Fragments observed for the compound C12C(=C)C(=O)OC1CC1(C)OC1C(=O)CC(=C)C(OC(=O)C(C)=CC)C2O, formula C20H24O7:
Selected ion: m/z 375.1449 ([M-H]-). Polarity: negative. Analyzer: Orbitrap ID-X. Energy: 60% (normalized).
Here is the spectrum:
strong (>30%): 99.0448 [C5H7O2-]
medium (5-30%): 69.0342 [C4H5O-] 163.0761
